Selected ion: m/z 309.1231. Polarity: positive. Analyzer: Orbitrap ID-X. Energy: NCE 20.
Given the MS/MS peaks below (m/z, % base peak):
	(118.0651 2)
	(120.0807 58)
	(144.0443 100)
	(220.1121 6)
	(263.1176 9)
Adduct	[M+H]+
Neutral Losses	CH2O2 (formic acid (or H2O + CO)) to 263.1176
Formula	C18H16N2O3
Smiles	O=C(NC(Cc1ccccc1)C(=O)O)c1cc2ccccc2[nH]1
